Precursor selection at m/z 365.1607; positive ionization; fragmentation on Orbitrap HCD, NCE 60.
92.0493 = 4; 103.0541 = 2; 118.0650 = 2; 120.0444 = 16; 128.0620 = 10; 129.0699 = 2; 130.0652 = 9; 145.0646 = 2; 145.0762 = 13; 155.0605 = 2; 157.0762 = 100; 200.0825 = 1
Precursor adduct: [M+H]+
Neutral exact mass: 364.1535
Formula: C20H20N4O3
What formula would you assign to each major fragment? 157.0762 C10H9N2+; 145.0762 C9H9N2+; 120.0444 C7H6NO+; 92.0493 C6H6N+
Unsaturation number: 13
Q: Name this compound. Ethyl 4-((4-pyrazol-1-ylphenyl)methylcarbamoylamino)benzoate
SMILES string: CCOC(=O)c1ccc(NC(=O)NCc2ccc(-n3cccn3)cc2)cc1
